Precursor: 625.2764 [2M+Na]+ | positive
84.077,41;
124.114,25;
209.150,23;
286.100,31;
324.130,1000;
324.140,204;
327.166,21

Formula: C16H19N3O3
Smiles: NC(=O)C1(CNC(=O)c2ccc3cc[nH]c3c2)CCOCC1
Instrument: Bruker timsTOF Pro 2
Collision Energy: 60 eV
Ccs: 249.6
